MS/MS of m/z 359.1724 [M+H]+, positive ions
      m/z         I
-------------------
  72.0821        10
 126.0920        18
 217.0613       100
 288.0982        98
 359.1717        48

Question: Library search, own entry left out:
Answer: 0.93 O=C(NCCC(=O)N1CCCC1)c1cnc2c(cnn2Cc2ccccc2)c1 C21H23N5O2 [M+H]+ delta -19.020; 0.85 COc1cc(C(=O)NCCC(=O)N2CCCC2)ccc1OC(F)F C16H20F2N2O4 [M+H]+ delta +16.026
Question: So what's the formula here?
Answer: C18H22N4O4
Question: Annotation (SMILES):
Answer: Cc1nc(COc2ccc(C(=O)NCCC(=O)N3CCCC3)cc2)no1
Question: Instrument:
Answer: Bruker timsTOF Pro 2
Question: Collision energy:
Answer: 20 eV
